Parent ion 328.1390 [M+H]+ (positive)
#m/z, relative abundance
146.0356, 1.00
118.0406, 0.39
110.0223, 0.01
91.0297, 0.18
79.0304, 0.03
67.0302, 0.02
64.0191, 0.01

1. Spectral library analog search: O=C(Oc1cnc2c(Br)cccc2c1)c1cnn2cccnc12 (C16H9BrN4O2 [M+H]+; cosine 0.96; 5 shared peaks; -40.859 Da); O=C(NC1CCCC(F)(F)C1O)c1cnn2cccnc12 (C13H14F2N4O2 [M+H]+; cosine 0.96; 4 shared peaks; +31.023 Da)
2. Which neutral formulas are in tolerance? C14H16F3N5O (+3.1 ppm), C12H22FNO8 (-3.7 ppm), C10H23FN5O2PS (+7.1 ppm); 40 CHNOPSFCl formulas within 10 ppm
3. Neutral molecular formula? C14H16F3N5O
4. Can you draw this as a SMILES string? O=C(NC1CCN(CC(F)(F)F)CC1)c1cnn2ccncc12
5. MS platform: Bruker timsTOF Pro 2
6. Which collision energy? 60 eV
7. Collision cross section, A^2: 170.8
